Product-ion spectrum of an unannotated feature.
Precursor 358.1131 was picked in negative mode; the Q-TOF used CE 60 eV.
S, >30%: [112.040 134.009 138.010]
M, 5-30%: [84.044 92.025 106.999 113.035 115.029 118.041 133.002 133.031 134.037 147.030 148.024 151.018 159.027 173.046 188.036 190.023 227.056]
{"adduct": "[M-H]-", "formula": "C14H16F3N5O3", "smiles": "CNC(=O)C1CC(=O)N(C2CN(C(=O)c3nc[nH]c3C(F)(F)F)C2)C1"}
